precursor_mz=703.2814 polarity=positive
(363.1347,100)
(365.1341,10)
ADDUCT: [2M+Na]+
NEUTRAL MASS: 340.1457
FORMULA: C16H24N2O4S
FRAGMENTS: 363.1347 C16H24N2NaO4S+
INSTRUMENT: Bruker timsTOF Pro 2
COLLISION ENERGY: 40 eV
CCS: 261.2
